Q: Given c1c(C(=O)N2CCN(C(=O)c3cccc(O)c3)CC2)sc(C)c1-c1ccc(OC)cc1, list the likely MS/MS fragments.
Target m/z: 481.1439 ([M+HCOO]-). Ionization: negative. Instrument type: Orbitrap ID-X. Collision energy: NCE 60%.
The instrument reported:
41.998 7 CNO-
44.998 13
93.034 8 C6H5O-
132.045 5 C8H6NO-
135.045 5 C8H7O2-
162.055 41 C9H8NO2-
173.048 6
187.022 17 C11H7OS-
188.029 83 C11H8OS-
188.071 20 C11H10NO2-
189.037 4 C11H9OS-
203.053 100 C12H11OS-
203.082 21 C11H11N2O2-
205.098 5 C11H13N2O2-
231.077 11 C12H11N2O3-
299.085 10 C16H15N2O2S-
